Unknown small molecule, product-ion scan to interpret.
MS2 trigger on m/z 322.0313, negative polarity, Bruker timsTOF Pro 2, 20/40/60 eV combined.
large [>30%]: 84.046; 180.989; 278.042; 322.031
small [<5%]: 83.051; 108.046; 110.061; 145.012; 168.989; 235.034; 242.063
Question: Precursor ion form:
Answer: [M-H]-
Question: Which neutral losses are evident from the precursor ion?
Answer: CO2 (carbon dioxide) to 278.042
Question: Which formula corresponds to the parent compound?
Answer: C15H14ClNO3S
Question: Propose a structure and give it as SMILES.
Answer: Cc1c(CNC(=O)C2(C(=O)O)CC2)sc2ccc(Cl)cc12
Question: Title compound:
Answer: 1-{[(5-chloro-3-methyl-1-benzothiophen-2-yl)methyl]carbamoyl}cyclopropane-1-carboxylic acid
